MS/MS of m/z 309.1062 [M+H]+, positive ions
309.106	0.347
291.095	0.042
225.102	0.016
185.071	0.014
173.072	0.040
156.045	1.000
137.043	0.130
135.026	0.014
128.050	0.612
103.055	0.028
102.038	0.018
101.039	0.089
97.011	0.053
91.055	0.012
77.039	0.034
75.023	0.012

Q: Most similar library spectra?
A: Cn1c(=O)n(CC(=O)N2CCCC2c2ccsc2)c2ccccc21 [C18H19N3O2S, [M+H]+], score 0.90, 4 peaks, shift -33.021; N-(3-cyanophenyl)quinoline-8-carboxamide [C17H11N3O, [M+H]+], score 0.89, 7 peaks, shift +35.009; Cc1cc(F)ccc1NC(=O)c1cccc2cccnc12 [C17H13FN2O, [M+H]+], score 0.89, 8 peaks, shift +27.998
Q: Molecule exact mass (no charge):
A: 308.0983
Q: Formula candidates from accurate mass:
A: C18H16N2OS (+1.9 ppm), C14H16N2O6 (-6.2 ppm), C20H17ClO (+6.9 ppm), C10H13ClN10 (-7.8 ppm); 55 CHNOPSFCl formulas within 10 ppm
Q: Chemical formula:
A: C18H16N2OS
Q: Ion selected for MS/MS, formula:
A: C18H17N2OS+
Q: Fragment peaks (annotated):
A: 156.045 C10H6NO+; 137.043 C8H9S+; 128.050 C9H6N+
Q: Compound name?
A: 8-[2-(thiophen-2-yl)pyrrolidine-1-carbonyl]quinoline
Q: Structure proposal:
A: O=C(c1cccc2cccnc12)N1CCCC1c1cccs1
Q: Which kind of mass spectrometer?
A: Bruker timsTOF Pro 2
Q: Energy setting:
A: stepped 20/40/60 eV
Q: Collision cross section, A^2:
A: 166.6
